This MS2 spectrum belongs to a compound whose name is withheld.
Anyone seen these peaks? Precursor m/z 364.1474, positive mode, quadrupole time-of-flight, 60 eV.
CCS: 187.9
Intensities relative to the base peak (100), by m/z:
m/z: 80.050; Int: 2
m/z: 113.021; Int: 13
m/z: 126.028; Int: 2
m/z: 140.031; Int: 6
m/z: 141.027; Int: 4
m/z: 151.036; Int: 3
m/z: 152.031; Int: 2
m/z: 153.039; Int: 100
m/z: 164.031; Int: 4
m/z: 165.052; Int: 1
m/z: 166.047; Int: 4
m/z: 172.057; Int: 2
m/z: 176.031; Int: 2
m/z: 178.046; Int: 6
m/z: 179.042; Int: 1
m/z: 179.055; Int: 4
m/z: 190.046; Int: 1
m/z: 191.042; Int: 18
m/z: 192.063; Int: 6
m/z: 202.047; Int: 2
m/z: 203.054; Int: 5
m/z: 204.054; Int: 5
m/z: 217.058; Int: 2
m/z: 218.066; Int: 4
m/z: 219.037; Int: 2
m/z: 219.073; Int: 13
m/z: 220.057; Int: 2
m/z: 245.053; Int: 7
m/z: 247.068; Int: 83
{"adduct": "[M+H]+", "formula": "C18H19F2N3O3", "groups": "amide; benzene ring; pyrazole; aryl fluoride", "smiles": "O=C(NCC1COCCO1)c1nn(-c2ccc(F)c(F)c2)c2c1CCC2", "name": "1-(3,4-difluorophenyl)-N-[(1,4-dioxan-2-yl)methyl]-1H,4H,5H,6H-cyclopenta[c]pyrazole-3-carboxamide"}
